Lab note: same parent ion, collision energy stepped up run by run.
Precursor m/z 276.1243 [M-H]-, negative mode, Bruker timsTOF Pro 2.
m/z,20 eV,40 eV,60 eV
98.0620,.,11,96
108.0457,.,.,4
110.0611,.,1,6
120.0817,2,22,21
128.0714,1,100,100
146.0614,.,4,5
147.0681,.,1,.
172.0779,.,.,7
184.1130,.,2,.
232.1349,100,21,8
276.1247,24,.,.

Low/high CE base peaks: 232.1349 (C14H18NO2-) / 128.0714 (C6H10NO2-).
Question: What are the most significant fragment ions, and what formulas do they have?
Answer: 232.1349 C14H18NO2-; 128.0714 C6H10NO2-; 120.0817 C8H10N-; 98.0620 C5H8NO-
Question: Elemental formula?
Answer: C15H19NO4
Question: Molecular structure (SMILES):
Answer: O=C(O)c1cc(NC(=O)C2CCOCC2)c(C)cc1C
